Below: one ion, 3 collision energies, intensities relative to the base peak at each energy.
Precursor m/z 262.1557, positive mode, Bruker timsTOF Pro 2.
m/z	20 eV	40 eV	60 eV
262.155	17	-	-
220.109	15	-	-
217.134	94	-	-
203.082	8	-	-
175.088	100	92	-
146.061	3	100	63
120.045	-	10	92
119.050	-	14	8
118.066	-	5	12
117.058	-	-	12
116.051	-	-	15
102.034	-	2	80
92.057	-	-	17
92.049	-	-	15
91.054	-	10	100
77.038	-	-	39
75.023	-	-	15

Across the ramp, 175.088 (C10H11N2O+) is the base peak at the low end and 91.054 (C7H7+) at the high end.
Q: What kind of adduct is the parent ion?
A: [M+H]+
Q: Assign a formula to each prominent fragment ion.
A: 220.109 C11H14N3O2+; 217.134 C13H17N2O+; 175.088 C10H11N2O+; 146.061 C9H8NO+; 120.045 C7H6NO+; 119.050 C8H7O+; 118.066 C8H8N+; 117.058 C8H7N+
Q: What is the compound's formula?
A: C14H19N3O2
Q: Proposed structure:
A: CC(C)N(CCOc1ccccc1C#N)CC(N)=O
Q: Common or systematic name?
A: 2-{[2-(2-cyanophenoxy)ethyl](propan-2-yl)amino}acetamide
